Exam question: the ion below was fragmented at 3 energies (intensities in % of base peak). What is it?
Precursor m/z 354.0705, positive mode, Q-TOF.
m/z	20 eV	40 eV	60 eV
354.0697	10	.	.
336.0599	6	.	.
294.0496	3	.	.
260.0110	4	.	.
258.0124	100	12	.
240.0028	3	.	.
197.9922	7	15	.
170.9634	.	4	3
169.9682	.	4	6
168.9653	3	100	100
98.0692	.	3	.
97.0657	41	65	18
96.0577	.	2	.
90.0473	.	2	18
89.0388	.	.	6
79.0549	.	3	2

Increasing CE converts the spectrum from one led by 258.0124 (C10H13BrNO2+) to one led by 168.9653 (C7H6Br+).
Note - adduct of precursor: [M+H]+. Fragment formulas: 258.0124 C10H13BrNO2+; 197.9922 C8H9BrN+; 168.9653 C7H6Br+; 97.0657 C6H9O+; 90.0473 C7H6+. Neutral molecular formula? C16H20BrNO3. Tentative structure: CC1(C)CC1C(=O)N(CCC(=O)O)Cc1cccc(Br)c1. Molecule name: 3-{N-[(3-bromophenyl)methyl]-1-[(1S)-2,2-dimethylcyclopropyl]formamido}propanoic acid.
